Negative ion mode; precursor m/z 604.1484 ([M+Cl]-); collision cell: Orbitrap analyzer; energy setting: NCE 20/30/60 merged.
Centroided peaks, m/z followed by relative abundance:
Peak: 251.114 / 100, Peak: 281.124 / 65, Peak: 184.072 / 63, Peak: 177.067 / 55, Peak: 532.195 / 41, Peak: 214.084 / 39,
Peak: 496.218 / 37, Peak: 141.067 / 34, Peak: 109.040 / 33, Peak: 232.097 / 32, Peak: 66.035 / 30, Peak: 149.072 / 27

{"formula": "C25H33Cl2N5O6", "groups": "lactam; alcohol; benzene ring; pyrrolidine", "smiles": "CCC1NC(=O)C2C(Cl)C(Cl)CN2C(=O)C(CC)NC(=O)CC(c2ccccc2)NC(=O)C(CO)NC1=O", "name": "actinc", "reported_from": "Aster tataricus"}
